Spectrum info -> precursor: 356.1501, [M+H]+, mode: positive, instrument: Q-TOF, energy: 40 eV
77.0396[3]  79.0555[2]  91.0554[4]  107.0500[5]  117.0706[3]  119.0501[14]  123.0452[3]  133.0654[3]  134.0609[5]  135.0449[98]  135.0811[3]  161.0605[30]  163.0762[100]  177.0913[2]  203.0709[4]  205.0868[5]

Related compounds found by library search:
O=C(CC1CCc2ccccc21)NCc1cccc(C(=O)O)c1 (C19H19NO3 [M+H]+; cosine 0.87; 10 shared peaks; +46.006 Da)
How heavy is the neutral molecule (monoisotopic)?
355.1420
Which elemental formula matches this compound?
C20H21NO5
Structure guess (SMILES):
O=C(CCc1ccc2c(c1)OCCCO2)NCc1cccc(C(=O)O)c1
